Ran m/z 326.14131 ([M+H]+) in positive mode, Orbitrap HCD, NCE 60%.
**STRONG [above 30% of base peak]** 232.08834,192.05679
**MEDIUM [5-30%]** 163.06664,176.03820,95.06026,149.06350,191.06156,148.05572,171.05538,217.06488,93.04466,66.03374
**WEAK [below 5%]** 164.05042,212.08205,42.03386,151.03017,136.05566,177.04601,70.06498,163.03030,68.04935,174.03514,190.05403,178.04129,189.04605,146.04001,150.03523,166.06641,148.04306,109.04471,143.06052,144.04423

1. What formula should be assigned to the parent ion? C17H17FN5O+
2. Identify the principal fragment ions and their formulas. 232.08834 C12H11FN3O+, 212.08205 C12H10N3O+, 95.06026 C5H7N2+, 93.04466 C5H5N2+, 66.03374 C4H4N+
3. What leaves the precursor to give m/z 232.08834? C5H6N2
4. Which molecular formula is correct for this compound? C17H16FN5O
5. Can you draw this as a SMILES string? Cc1cc(C(=O)Nc2ccc(-n3nc(C)cc3C)c(F)c2)ncn1
